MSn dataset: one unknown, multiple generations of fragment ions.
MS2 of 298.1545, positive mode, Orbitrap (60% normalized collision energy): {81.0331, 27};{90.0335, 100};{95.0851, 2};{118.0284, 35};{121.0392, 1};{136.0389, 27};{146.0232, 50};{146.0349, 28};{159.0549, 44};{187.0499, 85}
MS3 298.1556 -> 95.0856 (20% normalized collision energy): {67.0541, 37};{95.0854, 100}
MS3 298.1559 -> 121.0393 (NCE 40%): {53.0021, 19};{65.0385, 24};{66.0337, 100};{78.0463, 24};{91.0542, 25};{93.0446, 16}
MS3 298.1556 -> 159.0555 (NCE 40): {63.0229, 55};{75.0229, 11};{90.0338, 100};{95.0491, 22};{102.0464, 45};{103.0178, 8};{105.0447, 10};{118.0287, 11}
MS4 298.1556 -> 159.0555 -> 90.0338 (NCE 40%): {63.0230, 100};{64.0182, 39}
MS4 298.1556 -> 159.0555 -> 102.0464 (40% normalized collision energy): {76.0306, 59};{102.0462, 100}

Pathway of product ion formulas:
C17H20N3O2+ -(C10H9N3O2)-> C7H11+
C17H20N3O2+ -(C8H13NO)-> C9H7N2O+ -(C3H3NO)-> C6H4N+
Question: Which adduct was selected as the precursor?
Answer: [M+H]+
Question: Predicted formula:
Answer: C17H19N3O2
Question: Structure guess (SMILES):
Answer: Cc1nnc(-c2ccc(C(=O)N3CCC(C4CC4)C3)cc2)o1
